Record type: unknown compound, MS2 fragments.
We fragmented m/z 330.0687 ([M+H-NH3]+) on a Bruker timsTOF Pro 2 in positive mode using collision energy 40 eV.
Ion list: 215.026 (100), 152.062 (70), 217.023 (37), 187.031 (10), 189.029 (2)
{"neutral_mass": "346.0884", "formula": "C18H16ClFN2O2", "rdbe": "11", "smiles": "NC(=O)C1CC(F)CN1C(=O)c1cc(-c2ccccc2)ccc1Cl"}
